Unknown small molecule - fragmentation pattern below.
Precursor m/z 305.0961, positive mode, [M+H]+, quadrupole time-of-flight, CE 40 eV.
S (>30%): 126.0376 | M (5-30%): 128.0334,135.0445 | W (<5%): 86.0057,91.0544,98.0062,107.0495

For [M+H]+ the neutral molecule weighs 305.0961 - 1.0073 = 304.0888.
Mass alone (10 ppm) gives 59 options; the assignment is C15H16N2O3S, error +2.2 ppm, RDBE 9.
Explained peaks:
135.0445 C8H7O2+, loss of C7H10N2OS
126.0376 C6H8NS+, loss of C9H9NO3
86.0057 C3H4NS+, loss of C12H13NO3
Fragmentation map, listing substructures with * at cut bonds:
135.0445 *Cc1ccc(C(=O)O)cc1
126.0376 *C(C)(C)c1nccs1
86.0057 *c1nccs1
These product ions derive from CC(C)(NC(=O)Cc1ccc(C(=O)O)cc1)c1nccs1, molecular formula C15H16N2O3S.
Heads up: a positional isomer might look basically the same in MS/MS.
